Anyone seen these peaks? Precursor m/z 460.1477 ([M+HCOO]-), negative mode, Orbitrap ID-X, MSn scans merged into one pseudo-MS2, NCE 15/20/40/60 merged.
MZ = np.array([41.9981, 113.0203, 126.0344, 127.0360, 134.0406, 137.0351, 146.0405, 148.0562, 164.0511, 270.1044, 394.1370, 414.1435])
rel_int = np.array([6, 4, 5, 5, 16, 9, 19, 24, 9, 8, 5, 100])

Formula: C22H20F3N3O2
Smiles: O=C(Cc1c[nH]c2ccc(F)cc12)NC1CCCN(Cc2ccc(F)cc2F)C1=O
